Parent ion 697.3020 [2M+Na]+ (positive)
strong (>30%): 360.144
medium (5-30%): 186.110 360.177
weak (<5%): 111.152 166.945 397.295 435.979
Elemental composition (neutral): C17H24ClN3O2
Instrument: Bruker timsTOF Pro 2
Collision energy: 60 eV
CCS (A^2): 261.7
